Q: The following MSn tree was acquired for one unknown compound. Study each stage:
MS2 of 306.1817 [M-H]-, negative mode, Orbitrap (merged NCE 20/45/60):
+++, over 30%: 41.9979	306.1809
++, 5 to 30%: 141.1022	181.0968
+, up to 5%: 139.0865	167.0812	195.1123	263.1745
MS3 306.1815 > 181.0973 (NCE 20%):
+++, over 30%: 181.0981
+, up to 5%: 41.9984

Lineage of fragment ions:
C16H24N3O3- -(C7H11NO)-> C9H13N2O2-
Q: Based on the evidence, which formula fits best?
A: C16H25N3O3
Q: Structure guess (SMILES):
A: C1CCC2(NC(=O)N(CC(=O)NC3CCCC3)C2=O)C(C)C1
